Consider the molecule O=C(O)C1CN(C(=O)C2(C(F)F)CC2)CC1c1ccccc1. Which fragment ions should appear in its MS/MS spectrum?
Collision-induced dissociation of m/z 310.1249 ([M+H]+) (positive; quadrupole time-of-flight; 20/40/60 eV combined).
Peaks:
mz                RelativeIntensity ion
=====================================================
71.0292           38                C4H4F+
91.0355           66                C4H5F2+
99.0243           13                C5H4FO+
101.0396          6                 C5H6FO+
115.0537          6                 C9H7+
116.0531          8
117.0704          7                 C9H9+
119.0307          95                C5H5F2O+
127.0543          11                C10H7+
129.0701          33                C10H9+
145.0654          8
148.0579          6                 C6H8F2NO+
157.0648          10                C11H9O+
174.0924          9                 C8H13FNO2+
264.1197          8                 C15H16F2NO+
272.1085          66                C16H15FNO2+
290.1191          56                C16H17FNO3+
292.1153          27                C16H16F2NO2+
310.1254          100               C16H18F2NO3+
